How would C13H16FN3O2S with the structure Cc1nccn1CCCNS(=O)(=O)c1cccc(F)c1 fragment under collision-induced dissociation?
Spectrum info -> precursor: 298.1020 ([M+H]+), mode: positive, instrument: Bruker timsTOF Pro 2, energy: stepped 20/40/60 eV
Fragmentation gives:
peak_list = [
    (75.0234,7,"C6H3+"),
    (81.0452,4,"C4H5N2+"),
    (82.0531,7,"C4H6N2+"),
    (83.0609,23,"C4H7N2+"),
    (95.0297,66,"C6H4F+"),
    (158.9918,27,"C6H4FO2S+"),
    (188.0183,9,"C7H7FNO2S+"),
    (298.1028,100,"C13H17FN3O2S+")
]
CCS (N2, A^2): 163.3
